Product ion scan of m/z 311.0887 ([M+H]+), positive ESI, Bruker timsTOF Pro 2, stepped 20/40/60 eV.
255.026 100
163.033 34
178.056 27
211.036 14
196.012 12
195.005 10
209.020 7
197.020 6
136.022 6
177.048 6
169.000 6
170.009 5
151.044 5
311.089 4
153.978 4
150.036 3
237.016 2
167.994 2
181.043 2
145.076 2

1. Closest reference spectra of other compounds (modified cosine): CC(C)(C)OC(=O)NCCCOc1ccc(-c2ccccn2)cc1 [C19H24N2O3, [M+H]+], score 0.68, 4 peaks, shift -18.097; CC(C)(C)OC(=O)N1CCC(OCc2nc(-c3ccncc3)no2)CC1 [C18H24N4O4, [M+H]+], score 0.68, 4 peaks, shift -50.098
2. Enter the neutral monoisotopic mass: 310.0810
3. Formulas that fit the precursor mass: C14H18N2O2S2 (+1.5 ppm), C13H20ClFO3S (+2.7 ppm), C12H23O3PS2 (-3.9 ppm), C9H19ClN6S2 (+4.2 ppm), C6H14F4N6O2S (-6.7 ppm); 65 CHNOPSFCl formulas within 10 ppm
4. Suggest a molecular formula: C14H18N2O2S2
5. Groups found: ester; thioether; thiophene; pyrimidine
6. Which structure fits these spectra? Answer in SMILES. Cc1sc2ncnc(SCC(=O)OC(C)(C)C)c2c1C
7. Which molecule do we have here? tert-butyl 2-({5,6-dimethylthieno[2,3-d]pyrimidin-4-yl}sulfanyl)acetate
